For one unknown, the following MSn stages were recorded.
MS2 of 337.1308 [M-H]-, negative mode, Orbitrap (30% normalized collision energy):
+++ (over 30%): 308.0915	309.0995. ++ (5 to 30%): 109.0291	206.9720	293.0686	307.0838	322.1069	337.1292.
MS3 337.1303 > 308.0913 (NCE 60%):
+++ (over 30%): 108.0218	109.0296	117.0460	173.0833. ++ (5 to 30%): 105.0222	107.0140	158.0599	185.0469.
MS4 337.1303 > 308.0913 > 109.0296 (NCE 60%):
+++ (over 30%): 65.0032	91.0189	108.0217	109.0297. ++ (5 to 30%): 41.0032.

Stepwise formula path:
C18H17N4O3- -(C2H5)-> C16H12N4O3-
{"formula": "C18H18N4O3", "smiles": "CCOc1ccc(C(=O)Nc2cccc(-c3ncn[nH]3)c2)cc1OC"}
